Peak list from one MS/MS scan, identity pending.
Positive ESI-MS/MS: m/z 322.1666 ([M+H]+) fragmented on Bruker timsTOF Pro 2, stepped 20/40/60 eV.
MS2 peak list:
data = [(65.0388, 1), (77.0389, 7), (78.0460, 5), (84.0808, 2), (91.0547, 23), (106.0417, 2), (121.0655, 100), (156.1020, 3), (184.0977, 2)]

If [M+H]+ is correct, the neutral compound is 322.1666 - 1.0073 = 321.1593 Da.
formula_candidates=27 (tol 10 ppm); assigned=C17H23NO5; error=+5.3 ppm; rdbe=7
Major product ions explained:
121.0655 C8H9O+, loss of C9H15NO4
91.0547 C7H7+, loss of C10H17NO5; benzyl/tropylium
78.0460 C6H6+, loss of C11H18NO5
77.0389 C6H5+, loss of C11H19NO5; phenyl
These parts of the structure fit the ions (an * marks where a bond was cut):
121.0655 *Cc1cccc(OC)c1
91.0547 *Cc1cccc(*)c1
78.0460 *c1cccc(*)c1
77.0389 *c1cccc(*)c1
All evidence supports C17H23NO5 with the connectivity COc1cccc(COC(C)C(=O)N2CCCCC2C(=O)O)c1.
